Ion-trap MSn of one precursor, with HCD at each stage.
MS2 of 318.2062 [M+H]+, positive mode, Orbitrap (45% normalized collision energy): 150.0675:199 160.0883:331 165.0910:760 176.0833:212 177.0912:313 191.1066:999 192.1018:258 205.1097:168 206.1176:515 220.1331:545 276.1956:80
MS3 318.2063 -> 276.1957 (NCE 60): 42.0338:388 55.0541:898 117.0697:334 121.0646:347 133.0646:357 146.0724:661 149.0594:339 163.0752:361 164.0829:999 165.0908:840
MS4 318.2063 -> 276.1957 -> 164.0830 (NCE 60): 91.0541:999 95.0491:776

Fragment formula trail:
C19H28NO3+ -(C2H2O)-> C17H26NO2+ -(C7H14N)-> C10H12O2+
FORMULA: C19H27NO3
CLASS: Organoheterocyclic compounds / Tetrahydroisoquinolines
SMILES: COc1cc2c(cc1OC)C1CC(=O)C(CC(C)C)CN1CC2
NAME: Tetrabenazine
